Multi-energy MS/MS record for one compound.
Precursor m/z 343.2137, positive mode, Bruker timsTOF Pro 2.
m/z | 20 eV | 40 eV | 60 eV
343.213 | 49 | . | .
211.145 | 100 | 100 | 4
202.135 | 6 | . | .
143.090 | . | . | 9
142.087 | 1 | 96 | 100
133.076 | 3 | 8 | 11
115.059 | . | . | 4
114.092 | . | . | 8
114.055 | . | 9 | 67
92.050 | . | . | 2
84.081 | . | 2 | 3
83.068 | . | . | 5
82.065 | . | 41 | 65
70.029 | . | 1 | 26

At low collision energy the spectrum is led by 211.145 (C11H19N2O2+); at high energy, 142.087 (C7H12NO2+) takes over.
Adduct: [M+H]+
Fragments: 211.145 C11H19N2O2+; 142.087 C7H12NO2+; 133.076 C8H9N2+; 114.055 C5H8NO2+; 82.065 C5H8N+; 70.029 C3H4NO+
Formula: C19H26N4O2
Smiles: N1(C(=O)CCN2CCCC2c2nc3ccccc3n2C)CCOCC1
